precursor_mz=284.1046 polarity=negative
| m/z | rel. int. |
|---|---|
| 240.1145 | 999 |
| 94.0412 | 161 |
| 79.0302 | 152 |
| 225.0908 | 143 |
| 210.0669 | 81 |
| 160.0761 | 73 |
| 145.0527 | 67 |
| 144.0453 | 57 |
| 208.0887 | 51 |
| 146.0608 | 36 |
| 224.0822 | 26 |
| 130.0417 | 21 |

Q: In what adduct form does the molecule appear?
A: [M-H]-
Q: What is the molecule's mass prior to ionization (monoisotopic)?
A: 285.1113
Q: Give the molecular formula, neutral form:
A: C15H15N3O3
Q: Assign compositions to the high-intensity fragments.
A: 240.1145 C14H14N3O-, 210.0669 C12H8N3O-, 208.0887 C13H10N3-, 160.0761 C10H10NO-, 145.0527 C9H7NO-, 144.0453 C9H6NO-, 94.0412 C4H4N3-, 79.0302 C4H3N2-
Q: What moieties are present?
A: carboxylic acid; methoxy; benzene ring; pyrimidine
Q: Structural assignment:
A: COc1cccc2c1CCN(c1ncncc1C(=O)O)C2
Q: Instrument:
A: Bruker timsTOF Pro 2
Q: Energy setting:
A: 20/40/60 eV combined
Q: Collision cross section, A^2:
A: 236.3
